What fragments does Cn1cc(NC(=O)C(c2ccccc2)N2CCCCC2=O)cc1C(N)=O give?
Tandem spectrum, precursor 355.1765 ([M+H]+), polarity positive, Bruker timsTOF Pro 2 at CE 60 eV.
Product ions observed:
82.067 = 632
91.055 = 999
103.053 = 705
106.066 = 529
115.055 = 389
128.061 = 455
143.085 = 529
145.102 = 683
160.111 = 360
199.153 = 84
222.162 = 66
CCS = 266.2
